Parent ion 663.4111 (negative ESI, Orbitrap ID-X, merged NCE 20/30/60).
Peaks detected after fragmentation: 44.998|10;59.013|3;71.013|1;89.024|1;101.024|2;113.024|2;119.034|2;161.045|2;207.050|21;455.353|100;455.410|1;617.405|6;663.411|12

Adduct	[M+HCOO]-
Precursor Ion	C37H59O10-
Fragments	617.405 C36H57O8-, 455.353 C30H47O3-, 207.050 C7H11O7-, 59.013 C2H3O2-, 44.998 CHO2-
Neutral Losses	CH2O2 (formic acid from the adduct) to 617.405
Formula	C36H58O8
Np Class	Terpenoids / Triterpenoids
Groups	ester, alcohol, glycoside
Smiles	CC1(C)CCC2(C(=O)OC3OC(CO)C(O)C(O)C3O)CCC3(C)C(=CCC4C5(C)CCC(O)C(C)(C)C5CCC43C)C2C1
Reported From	Panax japonicus, Hemsleya macrosperma, Hemsleya graciliflora, Hemsleya chinensis, among others
